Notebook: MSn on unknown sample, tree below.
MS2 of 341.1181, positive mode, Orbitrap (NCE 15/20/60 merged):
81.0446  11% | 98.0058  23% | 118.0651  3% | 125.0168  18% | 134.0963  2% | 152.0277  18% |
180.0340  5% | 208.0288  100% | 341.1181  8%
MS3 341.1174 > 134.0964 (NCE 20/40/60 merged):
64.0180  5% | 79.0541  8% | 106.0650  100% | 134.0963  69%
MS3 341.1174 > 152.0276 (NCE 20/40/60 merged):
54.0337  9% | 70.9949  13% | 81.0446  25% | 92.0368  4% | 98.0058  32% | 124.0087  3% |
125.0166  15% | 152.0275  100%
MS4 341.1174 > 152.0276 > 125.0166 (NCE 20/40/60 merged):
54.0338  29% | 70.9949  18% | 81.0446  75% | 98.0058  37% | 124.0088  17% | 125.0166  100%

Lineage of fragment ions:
C16H17N6OS+ -(C7H5N5OS)-> C9H12N+
Question: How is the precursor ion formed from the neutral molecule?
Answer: [M+H]+
Question: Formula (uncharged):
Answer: C16H16N6OS
Question: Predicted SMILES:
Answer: Cn1nnc2c(SCC(=O)N3CCCc4ccccc43)ncnc21
